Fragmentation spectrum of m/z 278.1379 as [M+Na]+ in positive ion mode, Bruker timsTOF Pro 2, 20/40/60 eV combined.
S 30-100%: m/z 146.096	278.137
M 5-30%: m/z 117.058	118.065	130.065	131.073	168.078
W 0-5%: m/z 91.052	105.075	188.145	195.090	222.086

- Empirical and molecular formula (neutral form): C14H17N5
- Give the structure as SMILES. CC1Cc2ccccc2N1Cc1nnnn1C1CC1
